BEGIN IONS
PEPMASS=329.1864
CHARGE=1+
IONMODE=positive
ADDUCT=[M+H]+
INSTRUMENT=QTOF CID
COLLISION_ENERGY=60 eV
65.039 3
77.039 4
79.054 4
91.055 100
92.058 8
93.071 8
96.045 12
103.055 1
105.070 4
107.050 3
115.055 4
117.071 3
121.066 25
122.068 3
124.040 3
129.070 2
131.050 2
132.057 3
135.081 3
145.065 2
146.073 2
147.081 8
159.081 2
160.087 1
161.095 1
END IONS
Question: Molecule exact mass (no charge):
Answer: 328.1787
Question: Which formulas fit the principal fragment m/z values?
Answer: 147.081 C10H11O+; 121.066 C8H9O+; 115.055 C9H7+; 105.070 C8H9+; 96.045 C5H6NO+; 93.071 C7H9+; 91.055 C7H7+; 77.039 C6H5+
Question: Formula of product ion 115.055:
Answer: C9H7+
Question: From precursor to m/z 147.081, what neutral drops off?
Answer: C9H14N2O2
Question: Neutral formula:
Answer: C19H24N2O3
Question: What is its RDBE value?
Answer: 9
Question: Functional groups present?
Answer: amide, methoxy, benzene ring, piperidine
Question: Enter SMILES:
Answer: COc1ccccc1CC1CCCN(C(=O)Cc2cc(C)on2)C1
Question: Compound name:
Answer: 1-{3-[(2-methoxyphenyl)methyl]piperidin-1-yl}-2-(5-methyl-1,2-oxazol-3-yl)ethan-1-one
